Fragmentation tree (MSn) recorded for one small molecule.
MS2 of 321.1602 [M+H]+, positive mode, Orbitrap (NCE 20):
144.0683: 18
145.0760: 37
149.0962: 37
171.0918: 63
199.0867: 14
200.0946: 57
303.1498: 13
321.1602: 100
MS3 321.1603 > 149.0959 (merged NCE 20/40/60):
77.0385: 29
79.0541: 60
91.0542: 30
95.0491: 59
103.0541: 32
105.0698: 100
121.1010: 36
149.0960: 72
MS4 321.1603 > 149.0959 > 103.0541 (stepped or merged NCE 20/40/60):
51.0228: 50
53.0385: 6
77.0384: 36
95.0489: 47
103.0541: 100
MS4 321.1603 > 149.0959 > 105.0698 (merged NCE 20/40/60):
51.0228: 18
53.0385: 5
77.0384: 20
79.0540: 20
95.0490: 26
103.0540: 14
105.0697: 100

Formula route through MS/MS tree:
C20H21N2O2+ -(C10H8N2O)-> C10H13O+ -(C2H6O)-> C8H7+
C20H21N2O2+ -(C10H8N2O)-> C10H13O+ -(C2H4O)-> C8H9+
Question: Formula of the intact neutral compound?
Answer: C20H20N2O2
Question: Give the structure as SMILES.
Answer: c12cccnc1c(NC(=O)C(C)Oc1ccc(C)cc1C)ccc2
